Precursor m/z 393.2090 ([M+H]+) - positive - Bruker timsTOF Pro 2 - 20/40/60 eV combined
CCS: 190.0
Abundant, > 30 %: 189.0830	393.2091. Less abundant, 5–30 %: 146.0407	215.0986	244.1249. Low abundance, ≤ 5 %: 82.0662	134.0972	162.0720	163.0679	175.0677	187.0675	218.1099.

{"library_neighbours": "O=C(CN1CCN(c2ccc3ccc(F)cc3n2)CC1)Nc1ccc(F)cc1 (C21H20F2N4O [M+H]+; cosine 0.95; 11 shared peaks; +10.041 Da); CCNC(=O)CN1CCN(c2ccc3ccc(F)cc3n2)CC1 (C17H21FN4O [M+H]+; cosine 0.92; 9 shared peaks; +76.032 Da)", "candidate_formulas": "C23H25FN4O (+1.2 ppm), C15H32N6O2S2 (-2.8 ppm), C15H29FN6O3S (+2.9 ppm); 75 CHNOPSFCl formulas within 10 ppm", "formula": "C23H25FN4O", "precursor_ion": "C23H26FN4O+", "name": "N-(2,6-dimethylphenyl)-2-[4-(7-fluoroquinolin-2-yl)piperazin-1-yl]acetamide", "smiles": "c1(N2CCN(CC(=O)Nc3c(C)cccc3C)CC2)ccc2ccc(F)cc2n1"}
